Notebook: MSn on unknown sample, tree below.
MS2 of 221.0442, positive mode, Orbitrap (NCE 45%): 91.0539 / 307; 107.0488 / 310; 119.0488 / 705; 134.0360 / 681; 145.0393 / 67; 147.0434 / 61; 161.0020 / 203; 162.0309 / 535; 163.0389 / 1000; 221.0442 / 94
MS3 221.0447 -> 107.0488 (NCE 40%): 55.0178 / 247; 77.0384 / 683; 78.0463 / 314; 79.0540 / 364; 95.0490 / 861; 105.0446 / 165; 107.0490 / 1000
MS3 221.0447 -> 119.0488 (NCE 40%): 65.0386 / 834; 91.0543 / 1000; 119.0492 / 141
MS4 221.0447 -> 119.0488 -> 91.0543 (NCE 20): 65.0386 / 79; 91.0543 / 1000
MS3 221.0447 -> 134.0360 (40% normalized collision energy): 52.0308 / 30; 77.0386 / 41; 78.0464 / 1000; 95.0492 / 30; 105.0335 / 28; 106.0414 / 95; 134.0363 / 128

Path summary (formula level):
C11H9O5+ -(C3H2O4)-> C8H7O+ -(CO)-> C7H7+
C11H9O5+ -(C3H3O3)-> C8H6O2+
{"adduct": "[M+H]+", "formula": "C11H8O5", "class": "Coumarins and derivatives", "smiles": "O=C(O)COc1ccc2ccc(=O)oc2c1"}
